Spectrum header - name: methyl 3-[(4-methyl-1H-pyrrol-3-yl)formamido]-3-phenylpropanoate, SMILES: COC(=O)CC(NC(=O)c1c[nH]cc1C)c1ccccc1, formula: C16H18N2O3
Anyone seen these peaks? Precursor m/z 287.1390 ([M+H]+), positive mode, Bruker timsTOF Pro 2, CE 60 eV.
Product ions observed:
- >30%: 108.045 [C6H6NO+]
- 5-30%: 80.050 [C5H6N+] / 121.065 [C8H9O+] / 91.055 [C7H7+] / 77.039 [C6H5+]
- <5%: 105.034 / 82.066 [C5H8N+] / 78.034 [C5H4N+] / 103.055 [C8H7+]
